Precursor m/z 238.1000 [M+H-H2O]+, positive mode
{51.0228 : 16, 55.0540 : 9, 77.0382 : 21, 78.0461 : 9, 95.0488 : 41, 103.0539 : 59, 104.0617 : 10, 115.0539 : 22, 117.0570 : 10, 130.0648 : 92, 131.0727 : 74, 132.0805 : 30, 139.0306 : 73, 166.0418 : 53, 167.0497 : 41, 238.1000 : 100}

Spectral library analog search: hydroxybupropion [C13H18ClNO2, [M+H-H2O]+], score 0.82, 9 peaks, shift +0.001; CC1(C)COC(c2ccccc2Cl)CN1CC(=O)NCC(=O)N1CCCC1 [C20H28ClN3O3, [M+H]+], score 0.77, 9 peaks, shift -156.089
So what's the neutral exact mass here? 255.1026
What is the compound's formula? C13H18ClNO2
Fragmentation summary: 166.0418 C9H9ClN+; 139.0306 C8H8Cl+; 131.0727 C9H9N+; 130.0648 C9H8N+; 103.0539 C8H7+
Compound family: Organoheterocyclic compounds > Oxazinanes
Structural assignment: CC1NC(C)(C)COC1(O)c1cccc(Cl)c1
Can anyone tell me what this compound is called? Radafaxine
MS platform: Orbitrap ID-X, MSn scans merged into one pseudo-MS2
CE: merged NCE 20/40/45/60
